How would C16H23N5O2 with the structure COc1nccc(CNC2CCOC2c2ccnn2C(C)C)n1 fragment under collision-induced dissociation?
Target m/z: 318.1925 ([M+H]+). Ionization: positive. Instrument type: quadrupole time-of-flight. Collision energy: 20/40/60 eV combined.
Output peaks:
81.0455 <25%> [C4H5N2+] 134.0718 <26%> [C7H8N3+] 148.0876 <20%> [C8H10N3+] 179.1182 <28%> [C10H15N2O+] 246.1354 <34%> [C12H16N5O+] 258.1355 <32%> [C13H16N5O+] 288.1824 <72%> [C15H22N5O+] 300.1821 <100%> [C16H22N5O+]
